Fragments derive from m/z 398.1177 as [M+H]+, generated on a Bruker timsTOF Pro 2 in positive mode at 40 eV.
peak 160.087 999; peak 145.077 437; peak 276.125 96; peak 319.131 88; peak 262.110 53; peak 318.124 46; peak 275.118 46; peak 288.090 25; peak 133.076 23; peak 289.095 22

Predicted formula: C20H19N3O4S. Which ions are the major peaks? 318.124 C19H16N3O2+; 160.087 C9H10N3+; 145.077 C9H9N2+. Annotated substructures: amide, sulfone, benzene ring, furan, imidazole. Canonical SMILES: c12ccccc1n(C)c(CNC(=O)c1oc3ccccc3c1CS(C)(=O)=O)n2. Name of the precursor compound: 3-(methanesulfonylmethyl)-N-[(1-methyl-1H-1,3-benzodiazol-2-yl)methyl]-1-benzofuran-2-carboxamide.
